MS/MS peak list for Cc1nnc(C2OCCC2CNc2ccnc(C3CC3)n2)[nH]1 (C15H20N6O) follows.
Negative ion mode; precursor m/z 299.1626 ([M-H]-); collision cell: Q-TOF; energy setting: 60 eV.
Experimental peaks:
mz 66.0351 | int 4,
mz 67.0308 | int 3,
mz 92.0255 | int 22,
mz 110.0353 | int 6,
mz 121.0639 | int 12,
mz 122.0719 | int 87,
mz 132.0559 | int 6,
mz 134.0720 | int 100
